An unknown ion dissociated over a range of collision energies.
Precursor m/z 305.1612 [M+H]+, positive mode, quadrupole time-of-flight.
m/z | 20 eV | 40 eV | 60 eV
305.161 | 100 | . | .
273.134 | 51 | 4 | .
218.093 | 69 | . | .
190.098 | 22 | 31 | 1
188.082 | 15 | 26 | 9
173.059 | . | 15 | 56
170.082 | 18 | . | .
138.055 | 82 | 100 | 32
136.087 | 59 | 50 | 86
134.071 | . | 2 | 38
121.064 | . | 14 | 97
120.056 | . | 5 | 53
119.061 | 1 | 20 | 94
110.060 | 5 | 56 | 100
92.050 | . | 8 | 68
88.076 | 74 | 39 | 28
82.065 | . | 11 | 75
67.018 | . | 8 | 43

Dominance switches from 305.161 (C15H21N4O3+) to 110.060 (C6H8NO+) across the collision energy range.
{"fragments": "273.134 C14H17N4O2+, 218.093 C11H12N3O2+, 190.098 C10H12N3O+, 188.082 C10H10N3O+, 170.082 C8H12NO3+, 138.055 C7H8NO2+, 136.087 C7H10N3+, 134.071 C7H8N3+", "formula": "C15H20N4O3", "smiles": "COCCN1CC(C(=O)Nc2nccnc2C2CC2)CC1=O"}
